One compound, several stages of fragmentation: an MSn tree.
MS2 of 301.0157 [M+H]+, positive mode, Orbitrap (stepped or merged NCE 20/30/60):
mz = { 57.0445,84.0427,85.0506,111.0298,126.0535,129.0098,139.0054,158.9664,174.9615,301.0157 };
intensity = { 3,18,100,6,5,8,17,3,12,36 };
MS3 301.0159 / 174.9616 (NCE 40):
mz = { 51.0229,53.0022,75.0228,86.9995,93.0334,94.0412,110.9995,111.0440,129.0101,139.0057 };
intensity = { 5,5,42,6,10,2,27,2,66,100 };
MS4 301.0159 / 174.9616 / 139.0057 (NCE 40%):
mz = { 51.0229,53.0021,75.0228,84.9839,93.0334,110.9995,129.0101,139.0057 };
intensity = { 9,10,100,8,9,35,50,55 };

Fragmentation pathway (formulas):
C10H10ClN4O3S+, minus C4H6N4O gives C6H4ClO2S+
formula: C10H9ClN4O3S
smiles: O=C(CS(=O)(=O)c1ccc(Cl)cc1)Nc1ncn[nH]1
